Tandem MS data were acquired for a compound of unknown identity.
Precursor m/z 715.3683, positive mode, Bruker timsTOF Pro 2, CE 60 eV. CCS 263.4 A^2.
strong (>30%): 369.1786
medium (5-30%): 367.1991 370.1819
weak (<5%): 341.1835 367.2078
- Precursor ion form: [2M+Na]+
- Formula: C19H26N2O4
- Annotated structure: COc1ccccc1C1(CNC(=O)CN2CCCCC(O)C2=O)CC1
